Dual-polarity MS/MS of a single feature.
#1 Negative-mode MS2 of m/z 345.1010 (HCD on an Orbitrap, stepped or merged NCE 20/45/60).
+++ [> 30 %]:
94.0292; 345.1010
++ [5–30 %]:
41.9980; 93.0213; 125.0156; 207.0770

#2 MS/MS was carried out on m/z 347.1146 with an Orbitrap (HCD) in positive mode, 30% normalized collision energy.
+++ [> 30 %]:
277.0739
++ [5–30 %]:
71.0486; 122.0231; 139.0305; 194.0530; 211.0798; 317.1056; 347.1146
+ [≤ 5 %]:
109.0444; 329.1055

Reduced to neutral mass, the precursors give 346.1083 from 345.1010 as [M-H]-, 346.1073 from 347.1146 as [M+H]+.
Question: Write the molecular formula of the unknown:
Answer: C18H19ClN2O3
Question: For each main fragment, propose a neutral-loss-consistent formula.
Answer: from the [M+H]+ precursor, 317.1056 C17H18ClN2O2+, 277.0739 C14H14ClN2O2+, 139.0305 C8H8Cl+, 71.0486 C4H7O+
Question: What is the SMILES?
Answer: O=C(NCCc1ccc(Cl)cc1)c1ccnc(OC2CCOC2)c1
